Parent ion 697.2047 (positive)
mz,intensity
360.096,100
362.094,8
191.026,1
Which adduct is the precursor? [2M+Na]+. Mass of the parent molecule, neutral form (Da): 337.1072. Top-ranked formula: C13H18F3N3O2S. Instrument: Bruker timsTOF Pro 2. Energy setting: stepped 20/40/60 eV. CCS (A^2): 252.7.
